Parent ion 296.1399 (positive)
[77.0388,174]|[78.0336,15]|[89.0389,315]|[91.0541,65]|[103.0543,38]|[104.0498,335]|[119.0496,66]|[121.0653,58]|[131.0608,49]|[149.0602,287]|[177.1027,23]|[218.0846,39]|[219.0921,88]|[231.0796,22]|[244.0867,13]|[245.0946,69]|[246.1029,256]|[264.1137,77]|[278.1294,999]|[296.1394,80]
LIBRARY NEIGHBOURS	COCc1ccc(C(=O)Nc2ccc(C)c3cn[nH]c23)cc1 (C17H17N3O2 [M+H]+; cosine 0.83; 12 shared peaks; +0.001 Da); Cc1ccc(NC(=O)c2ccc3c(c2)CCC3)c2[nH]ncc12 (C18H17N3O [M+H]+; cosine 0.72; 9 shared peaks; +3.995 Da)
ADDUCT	[M+H]+
FORMULA	C17H17N3O2
NEUTRAL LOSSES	H2O (water) to 278.1294, CH4O (methanol) to 264.1137
RDBE	11
SMILES	COCc1cccc(C(=O)Nc2ccc(C)c3cn[nH]c23)c1
INSTRUMENT	Bruker timsTOF Pro 2
COLLISION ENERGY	20/40/60 eV combined
CCS	173.2
